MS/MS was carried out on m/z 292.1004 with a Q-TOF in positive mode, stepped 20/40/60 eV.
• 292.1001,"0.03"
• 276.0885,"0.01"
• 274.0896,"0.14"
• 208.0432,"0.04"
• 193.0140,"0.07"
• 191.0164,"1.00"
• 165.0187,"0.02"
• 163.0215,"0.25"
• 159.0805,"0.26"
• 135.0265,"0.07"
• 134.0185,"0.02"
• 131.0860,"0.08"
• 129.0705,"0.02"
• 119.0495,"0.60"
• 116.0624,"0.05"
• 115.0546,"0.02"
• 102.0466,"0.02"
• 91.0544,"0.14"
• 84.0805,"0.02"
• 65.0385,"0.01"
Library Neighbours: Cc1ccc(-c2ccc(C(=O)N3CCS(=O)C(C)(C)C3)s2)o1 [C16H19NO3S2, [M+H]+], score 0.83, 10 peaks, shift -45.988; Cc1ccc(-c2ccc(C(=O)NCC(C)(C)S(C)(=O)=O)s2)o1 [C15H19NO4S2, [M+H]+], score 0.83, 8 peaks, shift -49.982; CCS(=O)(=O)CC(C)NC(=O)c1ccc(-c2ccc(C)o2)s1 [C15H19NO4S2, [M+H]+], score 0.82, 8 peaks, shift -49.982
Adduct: [M+H]+
Formula: C15H17NO3S
Groups: amide; alcohol; furan; thiophene
Smiles: Cc1ccc(-c2ccc(C(=O)NCC3(CO)CC3)s2)o1
